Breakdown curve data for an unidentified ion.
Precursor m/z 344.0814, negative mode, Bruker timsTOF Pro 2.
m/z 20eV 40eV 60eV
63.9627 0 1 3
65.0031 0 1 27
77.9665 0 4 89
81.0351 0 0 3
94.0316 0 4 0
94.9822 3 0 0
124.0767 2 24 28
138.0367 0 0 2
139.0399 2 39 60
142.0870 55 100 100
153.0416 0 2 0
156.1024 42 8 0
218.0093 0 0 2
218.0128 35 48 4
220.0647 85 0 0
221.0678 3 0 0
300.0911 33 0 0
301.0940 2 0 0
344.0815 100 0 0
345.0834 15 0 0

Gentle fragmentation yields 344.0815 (C14H18NO7S-) as the main ion, while stronger fragmentation makes 142.0870 (C7H12NO2-) the main ion.
1. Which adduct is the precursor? [M-H]-
2. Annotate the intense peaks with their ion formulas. 300.0911 C13H18NO5S-, 220.0647 C8H14NO4S-, 218.0128 C7H8NO5S-, 142.0870 C7H12NO2-, 139.0399 C7H7O3-, 124.0767 C7H10NO-, 77.9665 NO2S-, 65.0031 C4HO-
3. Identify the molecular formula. C14H19NO7S
4. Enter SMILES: COC(=O)c1cc(S(=O)(=O)N2CCC(CC(=O)O)CC2)oc1C
